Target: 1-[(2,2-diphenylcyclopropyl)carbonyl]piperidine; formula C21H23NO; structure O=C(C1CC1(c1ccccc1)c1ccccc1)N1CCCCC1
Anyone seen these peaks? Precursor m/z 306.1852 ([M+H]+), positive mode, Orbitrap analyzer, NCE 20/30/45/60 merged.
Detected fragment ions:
strong (>30%): 91.0540 306.1856
medium (5-30%): 69.0695 84.0804 86.0960 112.0753 115.0539 200.1433
